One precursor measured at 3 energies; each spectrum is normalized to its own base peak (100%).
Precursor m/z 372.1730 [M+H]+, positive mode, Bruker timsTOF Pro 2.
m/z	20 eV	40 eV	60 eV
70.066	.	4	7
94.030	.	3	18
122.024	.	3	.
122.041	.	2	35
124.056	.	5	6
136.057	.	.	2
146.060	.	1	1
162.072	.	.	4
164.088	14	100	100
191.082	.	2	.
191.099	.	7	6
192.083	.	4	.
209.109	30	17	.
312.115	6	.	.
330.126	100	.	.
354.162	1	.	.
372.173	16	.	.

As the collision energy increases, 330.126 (C17H17FN3O3+) gives way to 164.088 (C10H11FN+) as the dominant ion.
formula	C20H22FN3O3
name	N-[1-(2-fluorophenyl)-2-oxopiperidin-3-yl]-3-(propan-2-yloxy)pyridine-2-carboxamide
smiles	CC(C)Oc1cccnc1C(=O)NC1CCCN(c2ccccc2F)C1=O
